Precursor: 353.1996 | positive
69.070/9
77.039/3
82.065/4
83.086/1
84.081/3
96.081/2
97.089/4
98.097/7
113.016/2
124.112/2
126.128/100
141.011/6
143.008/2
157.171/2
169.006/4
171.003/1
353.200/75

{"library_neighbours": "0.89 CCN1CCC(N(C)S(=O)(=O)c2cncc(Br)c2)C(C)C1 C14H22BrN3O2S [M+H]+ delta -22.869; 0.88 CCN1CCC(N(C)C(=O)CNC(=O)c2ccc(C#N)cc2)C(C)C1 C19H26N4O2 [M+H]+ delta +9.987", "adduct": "[M+H]+", "formula": "C19H29ClN2O2", "diagnostic_ions": "84.081 = tetrahydropyridinium (piperidine type), 77.039 = phenyl", "groups": "amide; tertiary amine; benzene ring; piperidine; aryl chloride", "smiles": "O(CC)c1c(Cl)cccc1CC(=O)N(C)C1CCN(CC)CC1C", "instrument": "Bruker timsTOF Pro 2", "collision_energy": "20/40/60 eV combined", "ccs": "178.7"}
